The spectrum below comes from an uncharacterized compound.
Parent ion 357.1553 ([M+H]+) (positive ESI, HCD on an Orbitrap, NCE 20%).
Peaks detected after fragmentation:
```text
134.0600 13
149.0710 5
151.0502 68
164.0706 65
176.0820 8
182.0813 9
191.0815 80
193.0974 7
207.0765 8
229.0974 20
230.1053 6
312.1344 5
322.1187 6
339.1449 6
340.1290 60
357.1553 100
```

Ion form [M+H]+; neutral M computed as 357.1553 - 1.0073 = 356.1480.
The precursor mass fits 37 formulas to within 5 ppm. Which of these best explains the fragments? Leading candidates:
C13H21ClN8O2 +1.2 ppm, 91%
C18H20N4O4 -1.2 ppm, 98%
C12H21N8O3P +1.7 ppm, 97%
C11H17FN10O3 +3.1 ppm, 79%
The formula C18H20N4O4 best accounts for the observed fragments, at -1.2 ppm and RDBE 11.
Fragment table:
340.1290 C18H18N3O4+, loss of ammonia (H3N)
229.0974 C13H13N2O2+, loss of C5H8N2O2
191.0815 C10H11N2O2+, loss of C8H10N2O2
176.0820 C9H10N3O+, loss of C9H11NO3
164.0706 C9H10NO2+, loss of C9H11N3O2
151.0502 C7H7N2O2+, loss of C11H14N2O2
134.0600 C8H8NO+, loss of C10H13N3O3
Annotated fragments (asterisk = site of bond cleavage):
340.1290 *C(=O)c1ncoc1C1C2CC1N(C(=O)c1cc(C(C)C)[nH]c(=O)c1)C2
191.0815 *CN(*)C(=O)c1cc(C(C)C)[nH]c(=O)c1
164.0706 *C(=O)c1cc(C(C)C)[nH]c(=O)c1
134.0600 *c1cc(C(C)C)[nH]c(=O)c1
Note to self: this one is CC(C)c1cc(C(=O)N2CC3CC2C3c2ocnc2C(N)=O)cc(=O)[nH]1, C18H20N4O4.
